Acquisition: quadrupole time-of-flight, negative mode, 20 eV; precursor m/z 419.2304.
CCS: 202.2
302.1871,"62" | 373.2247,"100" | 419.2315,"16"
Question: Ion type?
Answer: [M+HCOO]-
Question: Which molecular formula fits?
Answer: C20H30N4O3
Question: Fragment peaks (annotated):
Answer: 373.2247 C20H29N4O3-, 302.1871 C17H24N3O2-
Question: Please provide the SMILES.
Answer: CCNC(=O)N1CCN(C(=O)c2ccc(CNC(=O)C(C)(C)C)cc2)CC1
